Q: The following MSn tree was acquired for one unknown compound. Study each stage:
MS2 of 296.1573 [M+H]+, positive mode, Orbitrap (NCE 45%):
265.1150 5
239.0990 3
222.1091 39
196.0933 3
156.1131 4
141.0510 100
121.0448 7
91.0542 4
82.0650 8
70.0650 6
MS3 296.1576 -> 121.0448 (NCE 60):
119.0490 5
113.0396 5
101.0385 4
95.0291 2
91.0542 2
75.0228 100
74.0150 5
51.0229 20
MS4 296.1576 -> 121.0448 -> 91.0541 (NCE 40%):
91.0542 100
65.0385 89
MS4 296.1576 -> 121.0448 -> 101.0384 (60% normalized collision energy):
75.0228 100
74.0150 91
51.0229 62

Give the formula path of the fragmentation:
C15H20F2N3O+ -(C7H14FN3O)-> C8H6F+ -(FH)-> C8H5+
Question: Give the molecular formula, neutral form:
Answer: C15H19F2N3O
Question: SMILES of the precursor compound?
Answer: CN1C(=O)NC2CN(CCc3ccc(F)c(F)c3)CCC21
